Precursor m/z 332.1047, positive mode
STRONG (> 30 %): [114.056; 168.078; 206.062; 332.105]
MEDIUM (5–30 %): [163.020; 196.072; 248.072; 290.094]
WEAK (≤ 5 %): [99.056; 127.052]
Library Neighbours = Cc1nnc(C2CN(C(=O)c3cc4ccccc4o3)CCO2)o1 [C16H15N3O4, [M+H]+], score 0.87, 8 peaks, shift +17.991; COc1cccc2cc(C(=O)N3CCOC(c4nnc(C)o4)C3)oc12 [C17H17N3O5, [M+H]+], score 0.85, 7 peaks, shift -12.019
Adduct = [M+H]+
Formula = C16H14FN3O4
Groups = amide; benzene ring; morpholine; furan; aryl fluoride
Smiles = Cc1nnc(C2CN(C(=O)c3cc4cc(F)ccc4o3)CCO2)o1
Instrument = Bruker timsTOF Pro 2
Collision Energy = 20 eV
Ccs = 173.1
